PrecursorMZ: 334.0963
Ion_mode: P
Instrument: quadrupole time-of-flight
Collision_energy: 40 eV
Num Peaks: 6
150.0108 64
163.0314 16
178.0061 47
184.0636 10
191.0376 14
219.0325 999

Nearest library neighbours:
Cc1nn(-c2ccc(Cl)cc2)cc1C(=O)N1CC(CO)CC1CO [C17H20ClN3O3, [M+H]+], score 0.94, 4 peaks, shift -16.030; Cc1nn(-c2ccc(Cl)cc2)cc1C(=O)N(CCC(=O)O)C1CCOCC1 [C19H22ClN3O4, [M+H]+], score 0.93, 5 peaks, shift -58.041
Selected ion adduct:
[M+H]+
Elemental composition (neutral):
C16H16ClN3O3
In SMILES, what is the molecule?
Cc1nn(-c2ccc(Cl)cc2)cc1C(=O)N1CCC(C(=O)O)C1
